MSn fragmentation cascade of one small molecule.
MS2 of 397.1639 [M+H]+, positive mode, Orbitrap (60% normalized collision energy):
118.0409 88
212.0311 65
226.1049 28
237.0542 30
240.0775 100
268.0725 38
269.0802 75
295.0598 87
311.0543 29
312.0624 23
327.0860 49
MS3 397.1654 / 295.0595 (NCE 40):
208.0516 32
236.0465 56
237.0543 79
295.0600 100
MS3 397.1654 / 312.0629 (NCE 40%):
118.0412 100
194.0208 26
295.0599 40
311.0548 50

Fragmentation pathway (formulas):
C23H25O6+, minus C6H14O gives C17H11O5+
C23H25O6+, minus C6H13 gives C17H12O6+
Formula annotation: C23H24O6. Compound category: Isoflavonoids / Isoflav-2-enes. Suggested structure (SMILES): CCCCCOC(=O)COc1ccc2c(=O)c(-c3ccccc3OC)coc2c1. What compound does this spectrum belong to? pentyl {[3-(2-methoxyphenyl)-4-oxo-4H-chromen-7-yl]oxy}acetate.
